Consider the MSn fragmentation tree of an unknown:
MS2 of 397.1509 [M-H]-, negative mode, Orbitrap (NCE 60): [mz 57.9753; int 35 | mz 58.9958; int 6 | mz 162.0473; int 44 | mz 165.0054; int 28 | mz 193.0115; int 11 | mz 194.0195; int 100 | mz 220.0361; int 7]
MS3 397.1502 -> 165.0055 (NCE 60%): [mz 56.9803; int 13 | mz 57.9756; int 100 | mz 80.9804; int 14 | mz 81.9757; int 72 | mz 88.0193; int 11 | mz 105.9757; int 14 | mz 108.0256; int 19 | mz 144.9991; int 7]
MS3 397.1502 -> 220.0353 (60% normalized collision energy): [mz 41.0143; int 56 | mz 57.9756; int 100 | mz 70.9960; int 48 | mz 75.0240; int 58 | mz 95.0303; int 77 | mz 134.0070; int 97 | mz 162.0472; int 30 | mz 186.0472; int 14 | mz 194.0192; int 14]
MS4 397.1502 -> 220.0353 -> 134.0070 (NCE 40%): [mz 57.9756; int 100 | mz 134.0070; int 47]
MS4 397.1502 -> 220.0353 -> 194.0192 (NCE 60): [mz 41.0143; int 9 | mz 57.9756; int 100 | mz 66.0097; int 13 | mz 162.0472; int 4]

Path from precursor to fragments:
C21H22FN4OS- -(C11H15NO)-> C10H7FN3S- -(C2H2)-> C8H5FN3S-
1. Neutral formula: C21H23FN4OS
2. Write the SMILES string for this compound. CC(CCc1ccccc1)NC(=O)C(C)Sc1n[nH]c(-c2ccccc2F)n1
